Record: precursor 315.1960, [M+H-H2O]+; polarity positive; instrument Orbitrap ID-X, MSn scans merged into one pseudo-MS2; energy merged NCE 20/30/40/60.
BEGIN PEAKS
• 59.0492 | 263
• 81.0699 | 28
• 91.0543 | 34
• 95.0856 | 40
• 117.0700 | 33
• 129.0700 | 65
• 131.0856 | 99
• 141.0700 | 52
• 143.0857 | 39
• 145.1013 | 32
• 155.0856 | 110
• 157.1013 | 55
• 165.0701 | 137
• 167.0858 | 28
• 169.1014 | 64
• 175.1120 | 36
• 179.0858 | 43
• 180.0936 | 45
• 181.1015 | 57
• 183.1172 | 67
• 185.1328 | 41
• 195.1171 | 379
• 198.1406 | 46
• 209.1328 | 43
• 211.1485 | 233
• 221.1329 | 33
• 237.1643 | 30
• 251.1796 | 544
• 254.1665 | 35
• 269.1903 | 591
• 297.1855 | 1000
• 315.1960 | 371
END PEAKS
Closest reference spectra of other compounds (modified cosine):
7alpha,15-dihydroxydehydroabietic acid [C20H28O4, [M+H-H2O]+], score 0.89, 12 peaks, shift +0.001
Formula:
C20H28O4
